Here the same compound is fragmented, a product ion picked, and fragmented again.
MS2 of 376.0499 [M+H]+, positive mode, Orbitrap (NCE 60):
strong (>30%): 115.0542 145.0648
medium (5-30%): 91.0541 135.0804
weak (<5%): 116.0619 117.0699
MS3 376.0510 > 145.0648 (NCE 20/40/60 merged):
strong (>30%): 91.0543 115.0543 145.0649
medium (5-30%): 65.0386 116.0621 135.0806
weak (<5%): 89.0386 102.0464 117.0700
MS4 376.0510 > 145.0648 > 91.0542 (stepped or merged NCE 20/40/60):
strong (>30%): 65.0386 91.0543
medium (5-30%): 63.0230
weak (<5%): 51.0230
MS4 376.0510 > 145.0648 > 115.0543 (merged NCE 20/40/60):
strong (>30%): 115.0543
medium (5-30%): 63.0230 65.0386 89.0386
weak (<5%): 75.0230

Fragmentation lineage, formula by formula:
C19H16Cl2NO3+ -(C9H7Cl2NO2)-> C10H9O+ -(C3H2O)-> C7H7+
C19H16Cl2NO3+ -(C9H7Cl2NO2)-> C10H9O+ -(CH2O)-> C9H7+
formula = C19H15Cl2NO3
smiles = OC1(CC(=O)c2ccc(C3CC3)cc2)C(=O)Nc2c(Cl)ccc(Cl)c21
